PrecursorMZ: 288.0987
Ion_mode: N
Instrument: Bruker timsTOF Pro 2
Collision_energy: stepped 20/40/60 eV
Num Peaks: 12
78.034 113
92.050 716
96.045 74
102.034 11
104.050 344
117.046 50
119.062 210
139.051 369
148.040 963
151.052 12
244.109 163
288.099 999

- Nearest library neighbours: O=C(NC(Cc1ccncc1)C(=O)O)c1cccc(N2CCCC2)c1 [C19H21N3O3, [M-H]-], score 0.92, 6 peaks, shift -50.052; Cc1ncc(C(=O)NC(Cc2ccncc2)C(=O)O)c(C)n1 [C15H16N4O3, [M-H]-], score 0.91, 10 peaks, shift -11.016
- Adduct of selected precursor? [M-H]-
- Molecule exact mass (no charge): 289.1063
- Molecular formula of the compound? C14H15N3O4
- Annotate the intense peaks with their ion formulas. 148.040 C8H6NO2-; 139.051 C6H7N2O2-; 92.050 C6H6N-
- From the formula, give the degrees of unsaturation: 9
- Elucidated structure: Cc1noc(C)c1C(=O)NC(Cc1ccncc1)C(=O)O
